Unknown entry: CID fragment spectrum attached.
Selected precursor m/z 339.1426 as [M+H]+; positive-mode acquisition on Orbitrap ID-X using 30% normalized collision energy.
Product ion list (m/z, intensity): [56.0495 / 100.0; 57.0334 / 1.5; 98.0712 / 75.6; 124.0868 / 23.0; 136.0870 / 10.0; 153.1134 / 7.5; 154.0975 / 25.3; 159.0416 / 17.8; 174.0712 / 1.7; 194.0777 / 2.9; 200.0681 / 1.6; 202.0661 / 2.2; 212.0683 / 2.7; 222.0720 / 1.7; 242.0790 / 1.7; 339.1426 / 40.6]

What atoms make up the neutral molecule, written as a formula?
C16H17F3N4O
Best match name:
1-[3-(3,5-dimethyl-1H-1,2,4-triazol-1-yl)azetidin-1-yl]-2-[2-(trifluoromethyl)phenyl]ethan-1-one
Structure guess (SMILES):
Cc1nc(C)n(C2CN(C(=O)Cc3ccccc3C(F)(F)F)C2)n1
